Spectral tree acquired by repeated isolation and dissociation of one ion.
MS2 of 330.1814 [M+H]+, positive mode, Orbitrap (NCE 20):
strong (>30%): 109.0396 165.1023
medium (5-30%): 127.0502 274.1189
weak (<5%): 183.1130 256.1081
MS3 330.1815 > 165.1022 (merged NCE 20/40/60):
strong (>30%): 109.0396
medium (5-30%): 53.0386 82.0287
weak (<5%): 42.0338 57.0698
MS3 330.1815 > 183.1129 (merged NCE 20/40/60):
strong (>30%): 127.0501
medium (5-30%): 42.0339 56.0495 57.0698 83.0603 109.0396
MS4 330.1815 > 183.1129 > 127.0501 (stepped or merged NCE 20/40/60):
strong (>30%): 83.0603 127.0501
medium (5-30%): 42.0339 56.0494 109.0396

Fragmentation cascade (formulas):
C18H24N3O3+ -(C9H11NO2)-> C9H13N2O+
Give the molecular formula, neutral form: C18H23N3O3. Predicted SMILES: C(=O)(O)C(CNC(=O)c1cnn(C(C)(C)C)c1C)c1ccccc1.
